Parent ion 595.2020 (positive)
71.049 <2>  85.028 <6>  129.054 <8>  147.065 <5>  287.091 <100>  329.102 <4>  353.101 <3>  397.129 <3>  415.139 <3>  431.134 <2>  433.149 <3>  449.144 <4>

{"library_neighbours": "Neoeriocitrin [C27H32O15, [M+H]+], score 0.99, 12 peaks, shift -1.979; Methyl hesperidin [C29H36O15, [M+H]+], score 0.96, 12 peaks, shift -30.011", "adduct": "[M+H]+", "neutral_mass": "594.1949", "formula": "C28H34O14", "class": "Flavonoids", "np_class": "Shikimates and Phenylpropanoids > Flavonoids", "smiles": "COc1ccc(C2CC(=O)c3c(O)cc(OC4OC(CO)C(O)C(O)C4OC4OC(C)C(O)C(O)C4O)cc3O2)cc1", "name": "Poncirin", "main_genus": "Citrus", "instrument": "Orbitrap ID-X", "collision_energy": "NCE 15%"}
